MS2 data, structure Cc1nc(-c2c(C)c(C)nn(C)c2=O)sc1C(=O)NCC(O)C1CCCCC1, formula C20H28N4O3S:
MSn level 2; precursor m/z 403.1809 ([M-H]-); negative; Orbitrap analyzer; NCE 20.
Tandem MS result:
41.9981:17 70.9956:6 168.1023:100 234.0699:24 403.1806:34
